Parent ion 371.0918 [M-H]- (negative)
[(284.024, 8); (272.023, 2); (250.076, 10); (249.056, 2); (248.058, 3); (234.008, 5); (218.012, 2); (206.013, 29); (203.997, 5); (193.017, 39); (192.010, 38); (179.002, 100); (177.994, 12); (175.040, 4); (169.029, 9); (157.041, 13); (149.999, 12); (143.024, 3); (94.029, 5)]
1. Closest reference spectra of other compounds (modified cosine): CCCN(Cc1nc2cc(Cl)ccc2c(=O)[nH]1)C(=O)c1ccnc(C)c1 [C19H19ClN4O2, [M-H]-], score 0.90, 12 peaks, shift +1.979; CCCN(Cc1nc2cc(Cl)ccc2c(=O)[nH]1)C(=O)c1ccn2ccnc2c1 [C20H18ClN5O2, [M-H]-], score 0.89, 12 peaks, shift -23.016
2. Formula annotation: C18H17ClN4O3
3. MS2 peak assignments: 206.013 C9H5ClN3O-, 193.017 C9H6ClN2O-, 179.002 C8H4ClN2O-, 157.041 C9H5N2O-, 149.999 C7H3ClN2-
4. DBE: 12
5. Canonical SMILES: CCCN(Cc1nc2cc(Cl)ccc2c(=O)[nH]1)C(=O)c1cc[nH]c(=O)c1
6. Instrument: Bruker timsTOF Pro 2
7. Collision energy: 60 eV
8. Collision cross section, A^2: 184.2
